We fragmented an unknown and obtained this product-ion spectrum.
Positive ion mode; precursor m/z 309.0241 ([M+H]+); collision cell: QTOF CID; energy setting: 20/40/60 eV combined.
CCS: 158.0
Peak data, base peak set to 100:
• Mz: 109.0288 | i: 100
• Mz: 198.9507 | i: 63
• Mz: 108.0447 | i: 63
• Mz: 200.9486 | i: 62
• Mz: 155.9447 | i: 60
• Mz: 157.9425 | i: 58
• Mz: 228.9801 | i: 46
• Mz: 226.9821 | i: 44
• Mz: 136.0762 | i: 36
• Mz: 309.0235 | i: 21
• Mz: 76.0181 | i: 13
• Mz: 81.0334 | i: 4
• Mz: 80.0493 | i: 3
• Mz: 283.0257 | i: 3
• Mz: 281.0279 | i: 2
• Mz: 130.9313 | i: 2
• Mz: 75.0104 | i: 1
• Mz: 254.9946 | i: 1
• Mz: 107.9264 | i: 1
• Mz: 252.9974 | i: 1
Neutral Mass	308.0160
Formula	C13H13BrN2O2
Rdbe	8
Smiles	CCN(C(=O)c1occc1C)c1ccc(Br)cn1
